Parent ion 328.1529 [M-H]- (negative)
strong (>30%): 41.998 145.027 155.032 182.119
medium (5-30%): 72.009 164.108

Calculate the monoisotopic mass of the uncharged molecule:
329.1603
Deduce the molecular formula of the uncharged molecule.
C17H22F3NO2
Canonical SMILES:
O=C(CC1CCCCC1)NCC(O)c1ccc(C(F)(F)F)cc1
Instrument:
Orbitrap ID-X
Energy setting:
NCE 60
